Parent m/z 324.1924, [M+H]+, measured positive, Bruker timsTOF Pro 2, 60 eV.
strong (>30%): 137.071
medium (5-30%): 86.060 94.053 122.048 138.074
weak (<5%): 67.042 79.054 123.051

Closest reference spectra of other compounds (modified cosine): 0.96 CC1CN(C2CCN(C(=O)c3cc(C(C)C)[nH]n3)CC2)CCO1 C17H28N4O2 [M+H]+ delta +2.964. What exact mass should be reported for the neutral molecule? 323.1845. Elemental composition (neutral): C16H25N3O4. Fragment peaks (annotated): 137.071 C7H9N2O+, 86.060 C4H8NO+. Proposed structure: CC(C)(C)n1nc(C(=O)N2CCOCC2C(=O)O)cc1C(C)C.
